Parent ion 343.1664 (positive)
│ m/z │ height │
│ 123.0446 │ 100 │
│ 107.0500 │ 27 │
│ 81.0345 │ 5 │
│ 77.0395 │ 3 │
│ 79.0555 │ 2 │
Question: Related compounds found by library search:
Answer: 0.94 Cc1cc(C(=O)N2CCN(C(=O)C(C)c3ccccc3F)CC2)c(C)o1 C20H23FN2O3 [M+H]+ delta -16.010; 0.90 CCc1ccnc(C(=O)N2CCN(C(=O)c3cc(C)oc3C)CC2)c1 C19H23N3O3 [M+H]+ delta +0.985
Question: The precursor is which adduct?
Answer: [M+H]+
Question: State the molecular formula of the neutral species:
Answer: C19H22N2O4
Question: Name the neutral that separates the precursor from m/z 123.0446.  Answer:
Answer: C12H16N2O2
Question: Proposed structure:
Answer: O=C(c1cc(C)oc1C)N1CCN(C(=O)Cc2ccccc2O)CC1
Question: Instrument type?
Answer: Bruker timsTOF Pro 2
Question: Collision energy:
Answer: 40 eV
Question: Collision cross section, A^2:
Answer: 185.2
